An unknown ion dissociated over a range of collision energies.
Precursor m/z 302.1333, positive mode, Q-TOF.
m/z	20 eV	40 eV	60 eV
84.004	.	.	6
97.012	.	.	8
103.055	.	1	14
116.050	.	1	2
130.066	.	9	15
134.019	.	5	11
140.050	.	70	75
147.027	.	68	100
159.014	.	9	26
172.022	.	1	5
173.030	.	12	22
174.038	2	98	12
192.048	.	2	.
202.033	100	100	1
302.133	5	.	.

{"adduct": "[M+H]+", "fragments": "202.033 C11H8NOS+; 174.038 C10H8NS+; 173.030 C10H7NS+; 159.014 C9H5NS+", "formula": "C16H19N3OS", "smiles": "Cc1nc(-c2ccsc2)ccc1C(=O)N1CCN(C)CC1"}
